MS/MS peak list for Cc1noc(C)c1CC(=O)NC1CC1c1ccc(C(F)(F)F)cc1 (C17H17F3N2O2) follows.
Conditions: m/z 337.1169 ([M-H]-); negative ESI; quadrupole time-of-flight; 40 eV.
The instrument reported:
```text
[69.035, 24] <C4H5O->
[82.031, 70]
[92.051, 7]
[94.030, 21] <C5H4NO->
[96.045, 4] <C5H6NO->
[97.029, 5]
[108.046, 15]
[110.062, 25]
[124.041, 100] <C6H6NO2->
[137.046, 5]
[137.050, 9]
[145.026, 38] <C7H4F3->
[159.044, 9]
[171.041, 9]
[178.048, 5] <C10H6F2N->
[180.062, 56] <C10H8F2N->
[183.043, 36] <C10H6F3->
[206.041, 5]
[226.047, 20]
[238.049, 60]
```
Ion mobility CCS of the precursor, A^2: 180.0
